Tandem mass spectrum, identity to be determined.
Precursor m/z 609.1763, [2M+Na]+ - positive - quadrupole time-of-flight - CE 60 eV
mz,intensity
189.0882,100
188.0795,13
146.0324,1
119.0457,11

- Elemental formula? C14H16ClN3O2
- Detected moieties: amide; benzene ring; pyrazole; aryl chloride
- Inferred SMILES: c1cc(OC(C)(C)C(=O)Nc2ccn(C)n2)ccc1Cl
- Proper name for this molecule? 2-(4-chlorophenoxy)-2-methyl-N-(1-methyl-1H-pyrazol-3-yl)propanamide
